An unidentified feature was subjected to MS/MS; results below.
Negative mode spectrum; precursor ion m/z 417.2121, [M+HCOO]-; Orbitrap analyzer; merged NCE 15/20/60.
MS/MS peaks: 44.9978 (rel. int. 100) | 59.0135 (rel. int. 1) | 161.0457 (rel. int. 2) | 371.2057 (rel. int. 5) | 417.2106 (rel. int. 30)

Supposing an [M+HCOO]- ion, M works out to 417.2121 - 44.9982 = 372.2139 Da.
Formula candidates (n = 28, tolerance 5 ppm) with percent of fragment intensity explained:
C16H24N10O +1.2 ppm, 100%
C18H35F3S2 +1.8 ppm, 100%
C19H32O7 -2.4 ppm, 98%
C16H32N6S2 +2.4 ppm, 100%
C20H36O2S2 -4.8 ppm, 100%
Tied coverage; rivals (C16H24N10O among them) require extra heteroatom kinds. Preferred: C19H32O7, -2.4 ppm, RDBE 4.
The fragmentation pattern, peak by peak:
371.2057 C19H31O7-, loss of formic acid from the adduct (CH2O2)
44.9978 CHO2-, loss of C19H32O7
It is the C19H32O7 compound drawn as CC1(C)CC(OC2OC(CO)C(O)C(O)C2O)CC(C)C1C=CC(C)=O.
Molecule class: Prenol lipids
